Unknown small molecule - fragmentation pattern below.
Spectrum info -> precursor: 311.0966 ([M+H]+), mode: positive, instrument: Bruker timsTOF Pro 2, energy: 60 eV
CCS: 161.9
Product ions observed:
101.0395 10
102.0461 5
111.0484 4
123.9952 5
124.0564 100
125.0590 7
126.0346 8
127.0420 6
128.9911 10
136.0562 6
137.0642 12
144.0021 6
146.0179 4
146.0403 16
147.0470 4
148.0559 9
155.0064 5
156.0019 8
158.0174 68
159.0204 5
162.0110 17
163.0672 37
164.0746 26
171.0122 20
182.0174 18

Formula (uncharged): C15H16ClFN2O2. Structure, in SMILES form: Fc1cccc(Cl)c1CCc1noc(C2CCCOC2)n1.
